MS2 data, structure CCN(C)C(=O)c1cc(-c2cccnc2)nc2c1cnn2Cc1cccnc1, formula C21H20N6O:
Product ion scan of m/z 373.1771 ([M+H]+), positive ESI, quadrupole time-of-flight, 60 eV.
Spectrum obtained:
strong (>30%): 92.0505 [C6H6N+] 155.0615 182.0721 209.0831 [C12H9N4+] 237.0780 [C13H9N4O+] 286.1084 [C17H12N5+]
medium (5-30%): 93.0579 [C6H7N+] 167.0613 168.0676 181.0668 196.0769 257.0923 259.0992 287.1131
